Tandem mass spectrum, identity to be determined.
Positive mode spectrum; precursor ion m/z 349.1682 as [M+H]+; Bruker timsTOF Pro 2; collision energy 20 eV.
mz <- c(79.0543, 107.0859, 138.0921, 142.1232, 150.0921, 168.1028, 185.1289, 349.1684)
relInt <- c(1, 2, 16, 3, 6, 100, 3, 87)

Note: [M+H]+ assumed; M = 349.1682 - 1.0073 = 348.1609 Da.
Mass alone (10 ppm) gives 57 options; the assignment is C19H25ClN2O2, error +1.3 ppm, RDBE 8.
Explained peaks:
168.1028 C9H14NO2+, loss of C10H12ClN
150.0921 C9H12NO+, loss of C10H14ClNO
142.1232 C8H16NO+, loss of C11H10ClNO
138.0921 C8H12NO+, loss of C11H14ClNO
Here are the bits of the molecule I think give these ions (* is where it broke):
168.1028 *C(=O)N1CCC2(CCOCC2)C1
142.1232 *N1CCC2(CCOCC2)C1
138.0921 *N1CCC2(CCOCC2)C1
Identified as C1CC2(CCO1)CCN(C(=O)NCC1(c3cccc(Cl)c3)CC1)C2 (molecular formula C19H25ClN2O2).
